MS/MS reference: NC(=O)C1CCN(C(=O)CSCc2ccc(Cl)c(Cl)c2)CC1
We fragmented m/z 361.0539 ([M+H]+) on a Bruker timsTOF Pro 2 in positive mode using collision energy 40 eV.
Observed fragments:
strong (>30%): 112.0761 158.9769
medium (5-30%): 84.0808 129.1021
